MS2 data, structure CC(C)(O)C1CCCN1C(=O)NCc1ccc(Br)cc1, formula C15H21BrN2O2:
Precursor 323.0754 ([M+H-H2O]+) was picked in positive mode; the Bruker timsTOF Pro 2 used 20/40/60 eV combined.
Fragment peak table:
big peaks [above 30% of base peak]: 112.112 [C7H14N+]
mid-size peaks [5-30%]: 84.081 [C5H10N+],96.081 [C6H10N+],97.089 [C6H11N+],168.965 [C7H6Br+],323.076 [C15H20BrN2O+]
small peaks [below 5%]: 90.046 [C7H6+],95.086 [C7H11+]
CCS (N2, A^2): 169.4
